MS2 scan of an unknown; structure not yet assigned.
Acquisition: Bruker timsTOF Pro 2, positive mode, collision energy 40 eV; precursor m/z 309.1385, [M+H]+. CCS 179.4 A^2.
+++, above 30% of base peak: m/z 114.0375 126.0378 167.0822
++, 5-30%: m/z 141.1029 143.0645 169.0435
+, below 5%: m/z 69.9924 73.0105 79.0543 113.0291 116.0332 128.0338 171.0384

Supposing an [M+H]+ ion, M works out to 309.1385 - 1.0073 = 308.1312 Da.
Exam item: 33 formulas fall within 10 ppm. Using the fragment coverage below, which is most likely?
C14H20N4O2S +1.7 ppm, 99%
C11H21FN4O3S -2.0 ppm, 100%
C12H22FN2O4P +3.6 ppm, 60%
C12H25N2O3PS -3.7 ppm, 97%
C9H21ClN8S +4.5 ppm, 94%
Tied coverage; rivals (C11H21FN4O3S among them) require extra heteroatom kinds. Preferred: C14H20N4O2S, +1.7 ppm, RDBE 7.
Candidate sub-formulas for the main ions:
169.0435 C7H9N2OS+, loss of C7H12N2O
167.0822 C8H11N2O2+, loss of C6H10N2S
143.0645 C6H11N2S+, loss of C8H10N2O2
141.1029 C7H13N2O+, loss of C7H8N2OS
126.0378 C6H8NS+, loss of C8H13N3O2
114.0375 C5H8NS+, loss of C9H13N3O2
Substructure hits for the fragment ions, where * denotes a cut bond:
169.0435 *C(=O)NCCc1ncc(C)s1
167.0822 *C(=O)Nc1cc(C(C)(C)C)on1
143.0645 *NCCc1ncc(C)s1
141.1029 *Nc1cc(C(C)(C)C)on1
Correct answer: Cc1cnc(CCNC(=O)Nc2cc(C(C)(C)C)on2)s1 with formula C14H20N4O2S
